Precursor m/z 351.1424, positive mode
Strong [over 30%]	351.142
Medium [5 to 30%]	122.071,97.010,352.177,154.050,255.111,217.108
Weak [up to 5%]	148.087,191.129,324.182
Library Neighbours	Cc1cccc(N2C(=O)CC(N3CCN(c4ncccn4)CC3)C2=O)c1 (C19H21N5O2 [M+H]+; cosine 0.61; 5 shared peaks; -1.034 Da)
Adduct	[M+Na]+
Neutral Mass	328.1535
Formula	C17H20N4O3
Fragments	255.111 C13H16N2NaO2+
Groups	amide; pyridine; piperidine; pyrimidine
Smiles	Cn1cccc(C(=O)N2CCC(COc3ncccn3)CC2)c1=O
Instrument	Orbitrap ID-X
Collision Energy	NCE 20/45/60 merged
